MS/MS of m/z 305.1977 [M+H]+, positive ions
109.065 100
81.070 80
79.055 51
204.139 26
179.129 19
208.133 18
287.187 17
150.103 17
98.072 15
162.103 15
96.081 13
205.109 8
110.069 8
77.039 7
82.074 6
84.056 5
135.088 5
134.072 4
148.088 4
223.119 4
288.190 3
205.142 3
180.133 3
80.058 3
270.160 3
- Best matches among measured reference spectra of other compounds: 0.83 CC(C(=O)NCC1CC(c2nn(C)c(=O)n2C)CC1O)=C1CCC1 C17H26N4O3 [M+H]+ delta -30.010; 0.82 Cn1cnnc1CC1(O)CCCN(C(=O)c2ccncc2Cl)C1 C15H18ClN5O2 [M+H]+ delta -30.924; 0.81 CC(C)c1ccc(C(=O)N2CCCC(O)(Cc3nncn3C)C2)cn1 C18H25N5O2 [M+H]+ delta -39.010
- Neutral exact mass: 304.1899
- Formula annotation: C16H24N4O2
- Any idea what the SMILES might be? C(=O)(C#CC(C)(C)C)N1CCCC(O)(Cc2nncn2C)C1
- Instrument: Bruker timsTOF Pro 2
- Which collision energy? 40 eV
- CCS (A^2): 179.0
